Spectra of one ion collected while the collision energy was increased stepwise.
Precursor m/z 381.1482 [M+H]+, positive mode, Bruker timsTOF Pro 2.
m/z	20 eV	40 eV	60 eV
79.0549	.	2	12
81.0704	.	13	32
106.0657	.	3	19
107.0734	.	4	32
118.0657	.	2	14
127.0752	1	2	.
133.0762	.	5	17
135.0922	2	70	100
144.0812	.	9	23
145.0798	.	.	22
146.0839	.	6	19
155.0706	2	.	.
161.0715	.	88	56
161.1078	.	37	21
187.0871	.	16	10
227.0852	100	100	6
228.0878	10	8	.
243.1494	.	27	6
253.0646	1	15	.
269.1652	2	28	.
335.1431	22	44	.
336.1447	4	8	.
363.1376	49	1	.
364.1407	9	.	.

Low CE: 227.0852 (C10H15N2O2S+) most intense. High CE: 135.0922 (C8H11N2+) most intense.
1. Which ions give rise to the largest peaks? 363.1376 C18H23N2O4S+, 335.1431 C17H23N2O3S+, 269.1652 C17H21N2O+, 253.0646 C11H13N2O3S+, 243.1494 C15H19N2O+, 227.0852 C10H15N2O2S+, 187.0871 C11H11N2O+, 161.1078 C10H13N2+
2. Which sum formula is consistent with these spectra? C18H24N2O5S
3. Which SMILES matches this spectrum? Cc1ccc(NC(=O)C2CCCC(C(=O)O)C2)cc1N1CCCS1(=O)=O
